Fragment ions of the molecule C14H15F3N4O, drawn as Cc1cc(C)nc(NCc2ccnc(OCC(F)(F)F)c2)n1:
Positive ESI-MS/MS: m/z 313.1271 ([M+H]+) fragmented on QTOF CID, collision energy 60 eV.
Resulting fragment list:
92.050   100 [C6H6N+]
93.057   58
95.061   42 [C5H7N2+]
96.069   52 [C5H8N2+]
98.041   41
121.053   96
122.042   52
142.047   45
Collision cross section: 167.4
